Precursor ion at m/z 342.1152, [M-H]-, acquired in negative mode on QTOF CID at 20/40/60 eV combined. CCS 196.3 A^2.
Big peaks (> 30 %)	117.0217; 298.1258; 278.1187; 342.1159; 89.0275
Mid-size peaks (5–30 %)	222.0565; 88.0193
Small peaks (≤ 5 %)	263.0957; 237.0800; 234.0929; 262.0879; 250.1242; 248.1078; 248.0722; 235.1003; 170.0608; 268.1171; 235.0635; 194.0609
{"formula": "C19H18FNO4", "smiles": "COc1ccc(C(NC(=O)c2ccc(C(=O)O)cc2F)C2CC2)cc1"}
